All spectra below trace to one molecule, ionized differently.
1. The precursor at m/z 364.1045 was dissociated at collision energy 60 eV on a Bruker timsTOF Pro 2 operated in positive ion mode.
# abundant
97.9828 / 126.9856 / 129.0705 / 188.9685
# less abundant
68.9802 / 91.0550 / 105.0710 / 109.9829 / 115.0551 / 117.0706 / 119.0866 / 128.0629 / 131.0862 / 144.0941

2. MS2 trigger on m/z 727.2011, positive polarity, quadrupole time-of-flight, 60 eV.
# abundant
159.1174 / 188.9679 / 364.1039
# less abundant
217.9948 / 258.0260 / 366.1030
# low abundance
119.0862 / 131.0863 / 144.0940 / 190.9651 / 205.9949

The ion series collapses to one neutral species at 363.0972 from 364.1045 as [M+H]+, 363.0969 from 727.2011 as [2M+H]+.
Question: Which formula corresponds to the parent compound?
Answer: C18H21NO3S2
Question: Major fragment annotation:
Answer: from the [M+H]+ precursor, 188.9685 C6H5O3S2+, 144.0941 C11H12+, 129.0705 C10H9+, 119.0866 C9H11+, 91.0550 C7H7+
Question: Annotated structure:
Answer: Cc1ccc(C2CCN(C(=O)c3ccc(S(C)(=O)=O)s3)C2)c(C)c1
